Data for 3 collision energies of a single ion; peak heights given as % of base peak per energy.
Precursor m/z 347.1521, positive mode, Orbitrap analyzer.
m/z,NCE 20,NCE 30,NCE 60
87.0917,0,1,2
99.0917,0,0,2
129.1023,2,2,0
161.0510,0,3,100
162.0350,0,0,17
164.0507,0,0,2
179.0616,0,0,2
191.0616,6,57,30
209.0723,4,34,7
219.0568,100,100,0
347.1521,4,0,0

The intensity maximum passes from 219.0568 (C11H8FN2O2+) at low energy to 161.0510 (C9H6FN2+) at high energy.
ADDUCT: [M+H]+
FORMULA: C17H19FN4O3
SMILES: CC(=O)N1CCN(C(=O)Cn2cnc3cc(F)c(C)cc3c2=O)CC1
